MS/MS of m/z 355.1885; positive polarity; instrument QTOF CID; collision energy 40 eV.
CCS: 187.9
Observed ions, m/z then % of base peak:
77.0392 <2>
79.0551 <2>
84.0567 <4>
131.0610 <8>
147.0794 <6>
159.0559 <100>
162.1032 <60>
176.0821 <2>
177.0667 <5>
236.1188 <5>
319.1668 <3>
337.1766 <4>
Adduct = [M+H]+
Neutral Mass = 354.1804
Precursor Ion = C18H23N6O2+
Fragments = 337.1766 C18H21N6O+; 236.1188 C15H14N3+; 162.1032 C9H12N3+; 159.0559 C9H7N2O+; 131.0610 C8H7N2+
Neutral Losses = H2O (water) to 337.1766
Formula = C18H22N6O2
Rdbe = 11
Groups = amide; alcohol; pyridine; imidazole
Smiles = Cc1ccn2cc(C(=O)NCC3CC(c4nncn4C)CC3O)nc2c1
